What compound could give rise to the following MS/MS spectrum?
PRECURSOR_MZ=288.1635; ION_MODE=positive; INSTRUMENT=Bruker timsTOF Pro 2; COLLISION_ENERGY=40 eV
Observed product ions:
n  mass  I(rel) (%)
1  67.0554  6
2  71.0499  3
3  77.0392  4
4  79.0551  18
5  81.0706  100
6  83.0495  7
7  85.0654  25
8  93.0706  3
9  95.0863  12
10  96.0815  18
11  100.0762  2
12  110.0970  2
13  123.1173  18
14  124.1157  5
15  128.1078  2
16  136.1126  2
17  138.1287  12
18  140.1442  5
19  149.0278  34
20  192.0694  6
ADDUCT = [M+H]+
FORMULA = C14H25NO3S
SMILES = CC1CC2CCCCC2N1S(=O)(=O)CC1CCCO1
